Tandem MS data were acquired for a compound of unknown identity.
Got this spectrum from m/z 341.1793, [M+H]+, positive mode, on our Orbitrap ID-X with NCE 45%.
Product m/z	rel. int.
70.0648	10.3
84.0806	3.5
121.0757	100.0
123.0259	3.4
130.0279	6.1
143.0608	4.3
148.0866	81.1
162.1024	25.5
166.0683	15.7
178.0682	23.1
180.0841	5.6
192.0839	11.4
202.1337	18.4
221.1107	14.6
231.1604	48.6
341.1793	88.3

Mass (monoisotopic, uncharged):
340.1722
What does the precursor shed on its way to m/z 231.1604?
C6H6S
Deduce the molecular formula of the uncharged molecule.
C19H24N4S
How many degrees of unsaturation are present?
10
Propose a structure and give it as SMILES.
c1nc(C2CC2)cc(N2CCC(N3CCc4sccc4C3)CC2)n1
